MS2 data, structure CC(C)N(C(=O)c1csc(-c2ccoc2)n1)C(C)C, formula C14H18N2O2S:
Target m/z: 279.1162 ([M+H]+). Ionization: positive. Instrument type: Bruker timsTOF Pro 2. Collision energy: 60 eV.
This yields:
[78.0348,13%] / [83.9912,2%] C3H2NS+ / [84.9754,10%] / [94.0300,8%] / [94.9959,15%] / [98.9911,11%] / [106.0296,100%] / [110.9908,5%] / [118.0296,20%] / [122.0069,37%] C6H4NS+ / [122.9906,7%] / [149.0173,6%] C7H5N2S+ / [150.0017,87%] C7H4NOS+ / [177.0122,3%] C8H5N2OS+ / [177.9963,60%] C8H4NO2S+
CCS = 164.2
